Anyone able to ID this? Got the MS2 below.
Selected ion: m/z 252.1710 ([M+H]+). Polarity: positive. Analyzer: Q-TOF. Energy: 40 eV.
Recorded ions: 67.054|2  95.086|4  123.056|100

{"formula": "C13H21N3O2", "smiles": "n1c(C(=O)NCC2CCCCC2O)cc(C)n1C", "name": "N-{[(1S,2R)-2-hydroxycyclohexyl]methyl}-1,5-dimethyl-1H-pyrazole-3-carboxamide"}
